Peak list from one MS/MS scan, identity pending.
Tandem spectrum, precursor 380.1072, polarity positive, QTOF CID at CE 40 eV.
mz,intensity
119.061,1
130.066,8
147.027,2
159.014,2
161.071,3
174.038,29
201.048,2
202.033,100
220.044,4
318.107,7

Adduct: [M+H]+
Formula: C20H17N3O3S
Smiles: Cc1ccc(-c2nc(C(=O)Nc3ccccc3N3CCOC3=O)cs2)cc1
